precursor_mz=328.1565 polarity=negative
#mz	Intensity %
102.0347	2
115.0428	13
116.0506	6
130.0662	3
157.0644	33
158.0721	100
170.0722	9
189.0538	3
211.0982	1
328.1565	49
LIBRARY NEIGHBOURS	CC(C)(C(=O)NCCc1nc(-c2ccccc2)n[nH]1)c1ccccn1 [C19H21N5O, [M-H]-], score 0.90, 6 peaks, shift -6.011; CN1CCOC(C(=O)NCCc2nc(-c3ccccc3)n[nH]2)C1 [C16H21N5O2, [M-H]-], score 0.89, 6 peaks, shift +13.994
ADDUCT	[M-H]-
CANDIDATE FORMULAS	C20H19N5 (-0.8 ppm), C19H23NO4 (+3.2 ppm), C10H28N5O3PS (-3.9 ppm); 18 CHNOPSFCl formulas within 5 ppm
FORMULA	C20H19N5
SMILES	c1(C2CCCN2Cc2ccc(C#N)cc2)nc(-c2ccccc2)n[nH]1
INSTRUMENT	Orbitrap ID-X, MSn scans merged into one pseudo-MS2
COLLISION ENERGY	stepped or merged NCE 20/40/45/60
